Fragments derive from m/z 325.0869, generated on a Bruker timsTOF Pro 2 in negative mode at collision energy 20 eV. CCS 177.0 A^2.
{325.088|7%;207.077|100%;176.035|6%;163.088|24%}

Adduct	[M-H]-
Neutral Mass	326.0936
Formula	C14H18N2O5S
Precursor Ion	C14H17N2O5S-
Groups	carboxylic acid; sulfone; urea; benzene ring
Smiles	CN(C(=O)NCc1cccc(C(=O)O)c1)C1CCS(=O)(=O)C1
